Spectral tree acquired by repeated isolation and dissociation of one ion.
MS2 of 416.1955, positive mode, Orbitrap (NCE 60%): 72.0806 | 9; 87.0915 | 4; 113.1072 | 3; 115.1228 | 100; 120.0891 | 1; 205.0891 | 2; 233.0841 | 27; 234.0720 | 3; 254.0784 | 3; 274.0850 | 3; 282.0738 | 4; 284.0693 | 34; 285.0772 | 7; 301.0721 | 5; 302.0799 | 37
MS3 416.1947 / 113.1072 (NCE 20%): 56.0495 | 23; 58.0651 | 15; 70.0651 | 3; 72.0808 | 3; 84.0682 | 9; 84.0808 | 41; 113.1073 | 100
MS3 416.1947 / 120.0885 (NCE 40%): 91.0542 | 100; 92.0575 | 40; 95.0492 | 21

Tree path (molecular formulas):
C23H25F3N3O+, minus C17H12F3NO gives C6H13N2+
{"adduct": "[M+H]+", "formula": "C23H24F3N3O", "smiles": "CCN1CCN(C(c2ccc(C(F)(F)F)cc2)c2ccc3cccnc3c2O)CC1"}
